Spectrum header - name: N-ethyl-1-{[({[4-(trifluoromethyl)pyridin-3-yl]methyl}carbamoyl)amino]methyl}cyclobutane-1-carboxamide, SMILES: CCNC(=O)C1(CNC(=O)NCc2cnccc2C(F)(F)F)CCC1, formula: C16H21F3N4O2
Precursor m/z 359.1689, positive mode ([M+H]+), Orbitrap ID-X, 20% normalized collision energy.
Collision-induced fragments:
314.1112	30	C14H15F3N3O2+
183.1129	100	C9H15N2O2+
177.0635	35	C7H8F3N2+
160.0369	5	C7H5F3N+
157.1335	56	C8H17N2O+
84.0808	3	C5H10N+
67.0542	4	C5H7+
